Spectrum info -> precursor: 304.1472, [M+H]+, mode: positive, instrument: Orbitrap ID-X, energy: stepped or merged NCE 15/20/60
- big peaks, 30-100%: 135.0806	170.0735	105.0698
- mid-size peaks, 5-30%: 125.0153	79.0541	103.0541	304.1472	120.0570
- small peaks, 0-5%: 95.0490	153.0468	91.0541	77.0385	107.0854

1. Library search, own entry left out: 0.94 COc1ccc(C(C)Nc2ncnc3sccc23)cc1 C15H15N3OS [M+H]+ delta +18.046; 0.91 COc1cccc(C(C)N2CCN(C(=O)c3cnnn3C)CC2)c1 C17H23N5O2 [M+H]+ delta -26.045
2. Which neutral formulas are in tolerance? C18H22ClNO (+3.1 ppm), C9H18FN9S (+3.1 ppm), C17H22NO2P (+3.7 ppm), C12H24ClF2NO3 (-4.5 ppm); 15 CHNOPSFCl formulas within 5 ppm
3. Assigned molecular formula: C18H22ClNO
4. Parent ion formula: C18H23ClNO+
5. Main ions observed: 170.0735 C9H13ClN+, 135.0806 C9H11O+, 125.0153 C7H6Cl+, 105.0698 C8H9+, 103.0541 C8H7+, 79.0541 C6H7+
6. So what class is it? Benzene and substituted derivatives / Phenylpropylamines
7. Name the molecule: Tecalcet
8. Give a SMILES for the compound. COc1cccc(C(C)NCCCc2ccccc2Cl)c1
